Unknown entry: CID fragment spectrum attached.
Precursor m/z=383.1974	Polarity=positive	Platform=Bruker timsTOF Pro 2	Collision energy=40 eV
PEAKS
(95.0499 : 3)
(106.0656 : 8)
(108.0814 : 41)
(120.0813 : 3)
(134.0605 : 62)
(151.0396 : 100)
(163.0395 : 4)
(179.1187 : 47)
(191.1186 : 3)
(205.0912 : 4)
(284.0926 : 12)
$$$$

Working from [M+H]+: M = 383.1974 - 1.0073 = 382.1901 Da.
Only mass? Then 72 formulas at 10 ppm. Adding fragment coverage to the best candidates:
C22H26N2O4 +2.3 ppm, 99%
C20H28F2N2OS +2.8 ppm, 100%
C17H27ClN6O2 +4.5 ppm, 99%
C16H27N6O3P +5.0 ppm, 99%
Tied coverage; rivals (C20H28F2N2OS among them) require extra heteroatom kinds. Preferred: C22H26N2O4, +2.3 ppm, RDBE 11.
Main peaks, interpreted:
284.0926 C16H14NO4+, loss of C6H13N
179.1187 C10H15N2O+, loss of C12H12O3
163.0395 C9H7O3+, loss of C13H20N2O
151.0396 C8H7O3+, loss of C14H20N2O
134.0605 C8H8NO+, loss of C14H19NO3
108.0814 C7H10N+, loss of C15H17NO4
106.0656 C7H8N+, loss of C15H19NO4
The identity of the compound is C1CC1COc1cc(OC)ccc1C(=O)Nc1cc(C(=O)NCC)ccc1C, formula C22H26N2O4.
